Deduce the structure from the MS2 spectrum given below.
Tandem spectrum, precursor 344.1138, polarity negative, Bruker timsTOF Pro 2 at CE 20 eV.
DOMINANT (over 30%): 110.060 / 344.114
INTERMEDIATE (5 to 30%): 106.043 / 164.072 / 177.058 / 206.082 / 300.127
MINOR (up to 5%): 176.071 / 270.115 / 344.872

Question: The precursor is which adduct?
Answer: [M-H]-
Question: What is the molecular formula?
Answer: C18H19NO6
Question: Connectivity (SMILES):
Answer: COc1ccc2c(c1)OCC(C(=O)NCc1cc(C(=O)O)c(C)o1)C2
